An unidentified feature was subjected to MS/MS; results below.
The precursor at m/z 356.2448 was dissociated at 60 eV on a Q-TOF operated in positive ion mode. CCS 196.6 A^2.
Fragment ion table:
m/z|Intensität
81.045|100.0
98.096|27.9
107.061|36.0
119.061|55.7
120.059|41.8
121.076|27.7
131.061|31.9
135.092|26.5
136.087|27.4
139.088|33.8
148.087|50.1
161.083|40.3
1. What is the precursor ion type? [M+H]+
2. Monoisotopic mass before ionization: 355.2372
3. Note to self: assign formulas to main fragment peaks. 148.087 C8H10N3+, 119.061 C7H7N2+, 81.045 C4H5N2+
4. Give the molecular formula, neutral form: C20H29N5O
5. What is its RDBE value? 9
6. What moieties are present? secondary amine; pyrazole
7. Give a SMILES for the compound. c1cc(CNC2CCOC2c2cnn(CC3CC3)c2)n(C2CCCC2)n1
8. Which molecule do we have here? (2R,3S)-N-[(1-cyclopentyl-1H-pyrazol-5-yl)methyl]-2-[1-(cyclopropylmethyl)-1H-pyrazol-4-yl]oxolan-3-amine
